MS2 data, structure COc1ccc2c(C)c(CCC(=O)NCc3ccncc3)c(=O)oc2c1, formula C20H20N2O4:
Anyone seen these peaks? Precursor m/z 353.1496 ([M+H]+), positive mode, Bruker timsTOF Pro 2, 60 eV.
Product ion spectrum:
strong (>30%): 175.0761 [C11H11O2+] 203.0708 [C12H11O3+]
medium (5-30%): 91.0548 115.0550 [C9H7+] 132.0577 [C9H8O+] 144.0582 [C10H8O+] 147.0809 [C10H11O+] 160.0527 [C10H8O2+]
Collision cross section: 183.8
